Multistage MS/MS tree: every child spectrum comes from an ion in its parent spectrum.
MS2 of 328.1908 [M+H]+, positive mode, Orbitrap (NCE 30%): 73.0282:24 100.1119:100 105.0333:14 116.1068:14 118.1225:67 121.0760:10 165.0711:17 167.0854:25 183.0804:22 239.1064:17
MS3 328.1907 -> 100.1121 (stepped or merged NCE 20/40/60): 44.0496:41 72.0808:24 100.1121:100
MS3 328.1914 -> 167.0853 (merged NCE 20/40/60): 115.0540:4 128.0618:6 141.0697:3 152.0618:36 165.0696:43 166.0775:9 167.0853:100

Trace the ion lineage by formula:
C20H26NO3+ -(C14H12O3)-> C6H14N+
C20H26NO3+ -(C7H15NO3)-> C13H11+
formula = C20H25NO3
name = Benactyzine
smiles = CCN(CC)CCOC(=O)C(O)(c1ccccc1)c1ccccc1
